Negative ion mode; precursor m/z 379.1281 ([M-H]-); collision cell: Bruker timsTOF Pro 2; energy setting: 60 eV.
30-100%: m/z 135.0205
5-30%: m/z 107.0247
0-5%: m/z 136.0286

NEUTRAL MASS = 380.1348
FORMULA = C19H19F3N2O3
GROUPS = amide, benzene ring, pyridine, trifluoromethyl
SMILES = c1cc(NC(=O)C2(c3ccccc3)CCOCC2)cnc1OCC(F)(F)F
